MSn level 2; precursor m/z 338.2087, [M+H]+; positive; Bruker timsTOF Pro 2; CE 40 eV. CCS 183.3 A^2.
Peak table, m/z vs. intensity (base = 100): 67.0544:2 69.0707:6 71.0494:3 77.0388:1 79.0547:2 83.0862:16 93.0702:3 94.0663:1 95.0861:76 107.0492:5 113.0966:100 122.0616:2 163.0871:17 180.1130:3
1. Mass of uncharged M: 337.2002
2. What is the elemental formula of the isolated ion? C17H28N3O4+
3. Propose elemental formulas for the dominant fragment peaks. 163.0871 C9H11N2O+, 113.0966 C7H13O+, 95.0861 C7H11+, 83.0862 C6H11+, 69.0707 C5H9+
4. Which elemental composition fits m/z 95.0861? C7H11+
5. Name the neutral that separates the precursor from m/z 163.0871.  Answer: C8H17NO3
6. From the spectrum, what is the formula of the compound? C17H27N3O4
7. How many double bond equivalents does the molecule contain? 6
8. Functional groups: amide, alcohol
9. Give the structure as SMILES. CCC1(C(=O)NCC2CC(c3nc(C)no3)CC2O)CCOCC1
